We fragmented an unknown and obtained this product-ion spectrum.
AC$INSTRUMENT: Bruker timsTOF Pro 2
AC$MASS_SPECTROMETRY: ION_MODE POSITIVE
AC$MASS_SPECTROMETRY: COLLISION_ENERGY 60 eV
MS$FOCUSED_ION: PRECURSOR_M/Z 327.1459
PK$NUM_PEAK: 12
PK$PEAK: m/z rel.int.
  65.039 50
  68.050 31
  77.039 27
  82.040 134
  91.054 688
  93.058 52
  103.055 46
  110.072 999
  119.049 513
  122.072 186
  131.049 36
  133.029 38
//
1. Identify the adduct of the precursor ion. [M+H]+
2. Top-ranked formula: C17H18N4O3
3. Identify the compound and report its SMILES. C(=O)(C1Cc2ccccc2C(=O)O1)N(C)Cc1nnc2n1CCC2
